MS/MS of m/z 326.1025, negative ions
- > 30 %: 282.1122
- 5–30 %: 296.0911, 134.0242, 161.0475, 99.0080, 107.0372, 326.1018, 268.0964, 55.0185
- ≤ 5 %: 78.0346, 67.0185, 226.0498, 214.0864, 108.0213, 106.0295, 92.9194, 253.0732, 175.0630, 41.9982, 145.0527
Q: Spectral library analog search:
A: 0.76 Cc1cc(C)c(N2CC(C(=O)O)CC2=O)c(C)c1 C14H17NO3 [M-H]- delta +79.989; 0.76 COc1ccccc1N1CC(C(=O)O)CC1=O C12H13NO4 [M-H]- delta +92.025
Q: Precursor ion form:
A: [M-H]-
Q: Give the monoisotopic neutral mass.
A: 327.1107
Q: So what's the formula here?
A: C18H17NO5
Q: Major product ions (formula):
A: 296.0911 C17H14NO4-, 282.1122 C17H16NO3-, 134.0242 C7H4NO2-
Q: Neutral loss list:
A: CH2O (formaldehyde) to 296.0911, CO2 (carbon dioxide) to 282.1122
Q: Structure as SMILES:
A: c1cccc(Oc2ccc(N3CC(C(=O)O)CC3=O)cc2)c1OC
Q: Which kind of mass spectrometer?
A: Orbitrap ID-X, MSn scans merged into one pseudo-MS2
Q: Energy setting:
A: NCE 20/30/40/60 merged
